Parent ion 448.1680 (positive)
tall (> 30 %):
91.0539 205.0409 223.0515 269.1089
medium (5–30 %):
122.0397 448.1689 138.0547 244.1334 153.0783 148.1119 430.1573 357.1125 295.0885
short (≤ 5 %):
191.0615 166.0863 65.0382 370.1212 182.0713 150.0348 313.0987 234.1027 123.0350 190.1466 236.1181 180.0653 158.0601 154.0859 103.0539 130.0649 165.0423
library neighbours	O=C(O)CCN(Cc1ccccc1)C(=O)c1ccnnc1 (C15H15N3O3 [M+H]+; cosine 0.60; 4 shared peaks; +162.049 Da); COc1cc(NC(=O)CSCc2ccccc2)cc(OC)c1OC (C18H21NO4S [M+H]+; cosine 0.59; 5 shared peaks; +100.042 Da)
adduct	[M+H]+
candidate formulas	C19H24F3N3O6 (-2.2 ppm), C25H22FN3O4 (+2.9 ppm), C18H30F4NO3PS (-2.9 ppm), C14H30FN5O6S2 (-3.2 ppm), C15H29NO14 (+4.3 ppm); 107 CHNOPSFCl formulas within 5 ppm
formula	C25H22FN3O4
fragments	269.1089 C16H14FN2O+; 205.0409 C10H6FN2O2+; 91.0539 C7H7+
diagnostic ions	91.0539 = benzyl/tropylium
smiles	COc1ccc(OC)c(NC(=O)c2nn(-c3ccc(F)cc3)cc2OCc2ccccc2)c1
name	4-(benzyloxy)-N-(2,5-dimethoxyphenyl)-1-(4-fluorophenyl)-1H-pyrazole-3-carboxamide
instrument	Orbitrap ID-X
collision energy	NCE 20/30/60 merged
